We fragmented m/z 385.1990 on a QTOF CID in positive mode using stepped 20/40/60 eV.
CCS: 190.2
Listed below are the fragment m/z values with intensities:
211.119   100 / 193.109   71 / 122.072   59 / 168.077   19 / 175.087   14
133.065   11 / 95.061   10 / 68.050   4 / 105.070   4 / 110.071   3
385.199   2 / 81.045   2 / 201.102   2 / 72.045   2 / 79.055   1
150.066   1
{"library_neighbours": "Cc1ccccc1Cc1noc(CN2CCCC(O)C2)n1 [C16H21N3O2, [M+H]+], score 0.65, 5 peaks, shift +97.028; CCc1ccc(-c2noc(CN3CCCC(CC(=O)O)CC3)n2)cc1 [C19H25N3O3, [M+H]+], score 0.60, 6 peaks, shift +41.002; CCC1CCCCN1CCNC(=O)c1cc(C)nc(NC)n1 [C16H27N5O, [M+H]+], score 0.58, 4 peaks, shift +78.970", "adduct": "[M+H]+", "formula": "C19H24N6O3", "fragments": "211.119 C9H15N4O2+, 193.109 C9H13N4O+, 175.087 C10H11N2O+, 168.077 C7H10N3O2+, 122.072 C6H8N3+", "smiles": "n1cc(NC(C)c2nnc(-c3ccc(C)c(C)c3)o2)cn1CC(=O)NCCO"}
